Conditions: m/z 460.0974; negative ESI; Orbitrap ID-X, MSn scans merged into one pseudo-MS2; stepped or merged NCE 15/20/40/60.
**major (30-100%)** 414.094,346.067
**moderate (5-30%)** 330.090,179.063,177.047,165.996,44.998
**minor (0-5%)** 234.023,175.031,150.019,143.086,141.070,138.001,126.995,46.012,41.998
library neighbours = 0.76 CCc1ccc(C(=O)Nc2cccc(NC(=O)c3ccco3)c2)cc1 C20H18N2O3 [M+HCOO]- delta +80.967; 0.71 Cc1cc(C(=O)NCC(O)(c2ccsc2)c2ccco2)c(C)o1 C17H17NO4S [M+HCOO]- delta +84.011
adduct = [M+HCOO]-
neutral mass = 415.1009
formula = C22H22ClNO3S
fragments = 414.094 C22H21ClNO3S-; 346.067 C18H17ClNO2S-; 330.090 C18H17ClNO3-; 177.047 C11H10Cl-; 165.996 C7H4NO2S-
neutral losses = CH2O2 (formic acid from the adduct) to 414.094
groups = amide, alcohol, benzene ring, furan, thiophene, aryl chloride
smiles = O=C(NCC(O)(c1ccsc1)c1ccco1)C1(c2ccc(Cl)cc2)CCCC1
